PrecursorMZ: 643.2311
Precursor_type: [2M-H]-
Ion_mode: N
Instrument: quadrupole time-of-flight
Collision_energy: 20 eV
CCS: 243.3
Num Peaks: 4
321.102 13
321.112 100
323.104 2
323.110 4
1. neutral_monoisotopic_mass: 322.1197
2. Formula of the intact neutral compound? C15H19ClN4O2
